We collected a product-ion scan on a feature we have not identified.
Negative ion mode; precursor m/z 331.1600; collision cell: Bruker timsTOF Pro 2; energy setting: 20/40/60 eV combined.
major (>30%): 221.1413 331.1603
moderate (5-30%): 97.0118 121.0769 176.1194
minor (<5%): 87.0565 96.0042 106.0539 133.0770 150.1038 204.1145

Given [M-H]-, one obtains M = 331.1600 + 1.0073 = 332.1673 Da.
Elemental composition C17H24N4OS (+0.6 ppm, RDBE 8), picked from 36 formulas within 10 ppm.
Which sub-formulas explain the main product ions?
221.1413 C11H17N4O-, loss of C6H6S
176.1194 C10H14N3-, loss of C7H9NOS
121.0769 C7H9N2-, loss of C10H14N2OS
97.0118 C5H5S-, loss of C12H18N4O
96.0042 C5H4S-, loss of C12H19N4O
Matched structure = 2-[3-(1H-pyrazol-5-yl)piperidin-1-yl]-N-[2-(thiophen-2-yl)ethyl]propanamide, C17H24N4OS, CC(C(=O)NCCc1cccs1)N1CCCC(c2ccn[nH]2)C1
